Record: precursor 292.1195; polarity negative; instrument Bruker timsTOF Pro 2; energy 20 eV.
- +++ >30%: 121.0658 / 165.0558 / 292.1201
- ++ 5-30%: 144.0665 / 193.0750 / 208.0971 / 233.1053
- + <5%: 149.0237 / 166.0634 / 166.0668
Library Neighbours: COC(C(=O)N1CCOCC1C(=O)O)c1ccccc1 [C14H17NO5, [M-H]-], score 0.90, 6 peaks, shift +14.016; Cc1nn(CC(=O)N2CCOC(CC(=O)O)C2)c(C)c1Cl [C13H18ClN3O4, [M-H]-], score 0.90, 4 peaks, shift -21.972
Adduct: [M-H]-
Neutral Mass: 293.1263
Candidate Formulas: C11H15F4N5 (+1.4 ppm), C15H19NO5 (+1.5 ppm), C13H18F3NO3 (+9.9 ppm); 22 CHNOPSFCl formulas within 10 ppm
Formula: C15H19NO5
Smiles: COC(C(=O)N1CCOC(CC(=O)O)C1)c1ccccc1
